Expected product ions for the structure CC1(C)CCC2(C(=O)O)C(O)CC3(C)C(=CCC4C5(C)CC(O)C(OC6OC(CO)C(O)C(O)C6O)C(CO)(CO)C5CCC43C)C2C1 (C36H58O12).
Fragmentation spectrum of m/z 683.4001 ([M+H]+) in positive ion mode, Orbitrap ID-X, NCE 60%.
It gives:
tall (over 30%) at m/z 81.0697 [C6H9+],93.0697 [C7H9+],95.0853 [C7H11+],105.0697 [C8H9+],107.0854 [C8H11+],119.0854 [C9H11+],121.1010 [C9H13+],131.0854 [C10H11+],133.1011 [C10H13+],145.1010 [C11H13+],159.1167 [C12H15+],187.1480 [C14H19+],203.1430 [C14H19O+].
medium (5 to 30%) at m/z 109.1010 [C8H13+],157.1010 [C12H13+],173.1325 [C13H17+].
